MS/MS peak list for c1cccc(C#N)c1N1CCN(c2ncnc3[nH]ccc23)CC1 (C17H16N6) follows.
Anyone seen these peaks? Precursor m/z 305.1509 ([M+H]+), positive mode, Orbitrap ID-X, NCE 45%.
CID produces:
187.0981,0.21 C10H11N4+;
161.0823,1.00 C8H9N4+;
145.0761,0.10 C9H9N2+;
142.0651,0.04 C10H8N+;
118.0401,0.03 C6H4N3+;
93.0448,0.02;
44.0495,0.07 C2H6N+
